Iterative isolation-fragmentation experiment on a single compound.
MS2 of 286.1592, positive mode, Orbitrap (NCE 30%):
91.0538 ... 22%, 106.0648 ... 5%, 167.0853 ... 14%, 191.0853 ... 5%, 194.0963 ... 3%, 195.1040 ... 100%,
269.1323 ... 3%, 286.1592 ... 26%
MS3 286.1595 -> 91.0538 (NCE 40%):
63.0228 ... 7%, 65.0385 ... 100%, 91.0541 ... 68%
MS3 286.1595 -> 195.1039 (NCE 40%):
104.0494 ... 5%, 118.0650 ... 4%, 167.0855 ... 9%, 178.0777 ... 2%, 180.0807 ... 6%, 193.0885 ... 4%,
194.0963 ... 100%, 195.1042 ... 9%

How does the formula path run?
C21H20N+ -(C14H13N)-> C7H7+
C21H20N+ -(C7H7)-> C14H13N+
Precursor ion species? [M+H-H2O]+
Which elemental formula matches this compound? C21H21NO
What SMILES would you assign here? c1ccc(C(O)(c2ccccc2)C(N)Cc2ccccc2)cc1
